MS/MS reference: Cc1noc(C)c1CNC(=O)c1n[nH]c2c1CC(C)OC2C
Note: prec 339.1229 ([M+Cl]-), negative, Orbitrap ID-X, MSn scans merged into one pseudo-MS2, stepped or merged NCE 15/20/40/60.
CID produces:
ions = {41.998: 533, 54.035: 31, 107.062: 210, 150.067: 459, 151.088: 32, 194.094: 693, 259.120: 181, 303.146: 1000, 339.123: 109}
